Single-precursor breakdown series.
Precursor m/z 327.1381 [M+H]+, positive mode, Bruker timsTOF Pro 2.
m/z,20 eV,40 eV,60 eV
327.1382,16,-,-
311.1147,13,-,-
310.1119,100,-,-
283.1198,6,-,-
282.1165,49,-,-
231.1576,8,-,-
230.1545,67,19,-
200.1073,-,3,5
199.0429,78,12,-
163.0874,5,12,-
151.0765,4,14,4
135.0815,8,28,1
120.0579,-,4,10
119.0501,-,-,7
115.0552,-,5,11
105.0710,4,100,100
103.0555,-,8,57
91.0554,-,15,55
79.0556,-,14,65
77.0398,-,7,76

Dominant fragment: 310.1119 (C15H20NO4S+) at low energy, 105.0710 (C8H9+) at high energy.
Which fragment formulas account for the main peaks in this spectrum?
310.1119 C15H20NO4S+; 282.1165 C14H20NO3S+; 199.0429 C9H11O3S+; 135.0815 C9H11O+; 120.0579 C8H8O+; 115.0552 C9H7+; 105.0710 C8H9+; 103.0555 C8H7+
Give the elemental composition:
C15H22N2O4S
Structure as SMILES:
COc1c(C)cc(S(=O)(=O)N2CC(C)C(C(N)=O)C2)cc1C
Structure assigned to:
(3S,4S)-1-(4-methoxy-3,5-dimethylbenzenesulfonyl)-4-methylpyrrolidine-3-carboxamide
